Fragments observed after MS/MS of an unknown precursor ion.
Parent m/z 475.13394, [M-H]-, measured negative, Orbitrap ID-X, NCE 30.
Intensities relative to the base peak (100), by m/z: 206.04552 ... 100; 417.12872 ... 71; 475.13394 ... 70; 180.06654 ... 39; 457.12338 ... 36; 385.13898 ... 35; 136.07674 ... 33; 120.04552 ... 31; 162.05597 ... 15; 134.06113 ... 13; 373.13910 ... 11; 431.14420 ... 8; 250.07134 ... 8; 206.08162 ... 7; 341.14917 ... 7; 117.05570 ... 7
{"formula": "C22H24N2O10", "smiles": "O=C(O)CN(CC(=O)O)c1ccccc1OCCOc1ccccc1N(CC(=O)O)CC(=O)O", "name": "BAPTA"}
